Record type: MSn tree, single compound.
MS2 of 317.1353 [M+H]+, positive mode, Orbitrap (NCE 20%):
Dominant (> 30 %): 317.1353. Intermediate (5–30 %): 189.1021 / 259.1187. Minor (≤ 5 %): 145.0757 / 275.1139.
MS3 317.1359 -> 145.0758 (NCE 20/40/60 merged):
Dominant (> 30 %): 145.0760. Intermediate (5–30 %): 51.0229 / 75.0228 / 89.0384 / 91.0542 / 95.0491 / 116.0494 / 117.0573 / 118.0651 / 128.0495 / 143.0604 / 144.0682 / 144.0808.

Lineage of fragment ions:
C14H17N6O3+ -(C5H8N4O3)-> C9H9N2+
Formula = C14H16N6O3
Smiles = Nc1nonc1C(=O)NN=Cc1ccc(N2CCOCC2)cc1
Name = 4-amino-N'-[4-(4-morpholinyl)benzylidene]-1,2,5-oxadiazole-3-carbohydrazide
